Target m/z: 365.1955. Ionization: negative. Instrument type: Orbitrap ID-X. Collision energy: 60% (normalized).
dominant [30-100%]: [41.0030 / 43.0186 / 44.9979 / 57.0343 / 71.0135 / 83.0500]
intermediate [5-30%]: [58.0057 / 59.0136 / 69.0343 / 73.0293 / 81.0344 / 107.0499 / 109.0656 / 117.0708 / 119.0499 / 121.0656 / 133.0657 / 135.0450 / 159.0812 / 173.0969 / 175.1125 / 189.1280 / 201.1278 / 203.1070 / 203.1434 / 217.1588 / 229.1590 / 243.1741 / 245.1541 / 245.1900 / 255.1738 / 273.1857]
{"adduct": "[M-H]-", "formula": "C20H30O6", "class": "Furanones", "groups": "lactone, alcohol, epoxide", "smiles": "CC1CCC2(C)C(CC(O)C(O)C23CO3)C1(C)CCC1=CC(O)OC1=O"}
